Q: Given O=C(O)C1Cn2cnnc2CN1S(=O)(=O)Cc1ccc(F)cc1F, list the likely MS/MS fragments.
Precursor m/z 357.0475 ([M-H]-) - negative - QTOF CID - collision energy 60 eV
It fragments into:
s (30-100%): m/z 127.0361, 123.0675, 77.9783, 81.0336, 136.0561, 146.0410, 107.0304
m (5-30%): m/z 162.0352, 110.0408, 164.0517, 95.0303, 63.9631, 104.9890, 186.0026, 121.0515, 134.0416, 149.0273, 82.0415, 138.0356, 126.0342
